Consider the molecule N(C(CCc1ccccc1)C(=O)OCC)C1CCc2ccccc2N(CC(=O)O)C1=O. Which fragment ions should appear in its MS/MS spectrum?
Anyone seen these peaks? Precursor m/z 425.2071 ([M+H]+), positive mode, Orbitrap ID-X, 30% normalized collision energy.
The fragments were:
117.0698 5 C9H9+
164.0705 4 C9H10NO2+
190.0862 64 C11H12NO2+
235.1078 4 C12H15N2O3+
351.1702 100 C21H23N2O3+
425.2069 4 C24H29N2O5+
